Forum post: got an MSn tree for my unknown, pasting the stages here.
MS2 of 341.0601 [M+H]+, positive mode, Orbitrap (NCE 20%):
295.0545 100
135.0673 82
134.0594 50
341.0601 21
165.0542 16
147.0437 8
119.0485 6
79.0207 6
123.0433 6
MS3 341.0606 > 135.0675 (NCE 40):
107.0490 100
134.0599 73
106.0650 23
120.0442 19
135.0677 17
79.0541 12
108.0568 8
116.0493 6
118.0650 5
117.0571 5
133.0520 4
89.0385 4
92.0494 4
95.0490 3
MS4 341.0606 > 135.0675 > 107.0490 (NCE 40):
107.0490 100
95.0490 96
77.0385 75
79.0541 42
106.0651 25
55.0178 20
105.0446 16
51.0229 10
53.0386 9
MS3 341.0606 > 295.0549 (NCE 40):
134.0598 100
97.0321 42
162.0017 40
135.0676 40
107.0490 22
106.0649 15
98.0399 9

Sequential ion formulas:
C14H14FN2O5S+ -(C6H5FNO4S)-> C8H9NO+ -(CH2N)-> C7H7O+
C14H14FN2O5S+ -(CH2O2)-> C13H12FN2O3S+
What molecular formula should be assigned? C14H13FN2O5S. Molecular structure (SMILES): O=C(O)C(Cc1ccc(O)cc1)NS(=O)(=O)c1cncc(F)c1.
